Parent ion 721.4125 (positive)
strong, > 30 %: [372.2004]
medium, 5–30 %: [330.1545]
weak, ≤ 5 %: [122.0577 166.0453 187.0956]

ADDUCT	[2M+Na]+
NEUTRAL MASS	349.2114
FORMULA	C17H27N5O3
FRAGMENTS	372.2004 C17H27N5NaO3+; 330.1545 C14H21N5NaO3+
RDBE	7
SMILES	CC1=C(C(=O)NC(C)CCC(=O)OC(C)C)C(C)n2ncnc2N1C
INSTRUMENT	Bruker timsTOF Pro 2
COLLISION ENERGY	60 eV
CCS	258.1
